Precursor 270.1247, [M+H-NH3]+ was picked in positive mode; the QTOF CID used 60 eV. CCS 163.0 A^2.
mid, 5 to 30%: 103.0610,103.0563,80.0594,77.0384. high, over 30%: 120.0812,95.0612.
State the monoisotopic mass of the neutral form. 286.1430. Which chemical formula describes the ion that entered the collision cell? C15H16N3O2+. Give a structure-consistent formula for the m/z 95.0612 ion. C5H7N2+. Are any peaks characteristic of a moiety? 77.0384 = phenyl. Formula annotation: C15H18N4O2. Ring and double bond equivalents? 9. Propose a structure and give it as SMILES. Cn1cc(CC(=O)NC(C)(C(N)=O)c2ccccc2)cn1.
